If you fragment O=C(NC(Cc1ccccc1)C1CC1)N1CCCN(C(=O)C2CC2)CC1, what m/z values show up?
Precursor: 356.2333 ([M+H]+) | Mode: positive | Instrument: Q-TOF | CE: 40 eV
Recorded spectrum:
Ion m/z;Abund
69.034;3
84.081;3
91.055;99
98.061;3
101.108;55
105.071;3
117.071;7
126.092;36
127.087;100
145.102;16
169.134;46
195.114;28
